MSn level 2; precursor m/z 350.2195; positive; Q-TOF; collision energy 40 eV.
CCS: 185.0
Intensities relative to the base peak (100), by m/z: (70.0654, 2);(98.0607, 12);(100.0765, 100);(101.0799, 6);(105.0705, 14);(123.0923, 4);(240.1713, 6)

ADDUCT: [M+H]+
PRECURSOR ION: C17H28N5O3+
FRAGMENTS: 240.1713 C12H22N3O2+, 100.0765 C5H10NO+, 98.0607 C5H8NO+
FORMULA: C17H27N5O3
SMILES: CC(c1nc(C2CC2)no1)N1CCN(C(=O)CN2CCOCC2)CC1
